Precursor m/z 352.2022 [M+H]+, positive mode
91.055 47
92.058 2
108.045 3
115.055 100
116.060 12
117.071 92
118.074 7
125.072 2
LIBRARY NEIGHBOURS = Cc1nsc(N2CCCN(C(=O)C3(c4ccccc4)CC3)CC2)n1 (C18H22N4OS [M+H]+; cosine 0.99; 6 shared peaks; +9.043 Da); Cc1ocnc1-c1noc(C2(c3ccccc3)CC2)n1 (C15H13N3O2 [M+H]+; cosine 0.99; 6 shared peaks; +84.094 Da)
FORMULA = C21H25N3O2
FRAGMENTS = 117.071 C9H9+, 115.055 C9H7+, 91.055 C7H7+
DIAGNOSTIC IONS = 91.055 = benzyl/tropylium
RDBE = 11
SMILES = CC(=O)NCc1cc(OC2CCN(CC=Cc3ccccc3)C2)ccn1
INSTRUMENT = Bruker timsTOF Pro 2
COLLISION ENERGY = 60 eV
CCS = 185.6
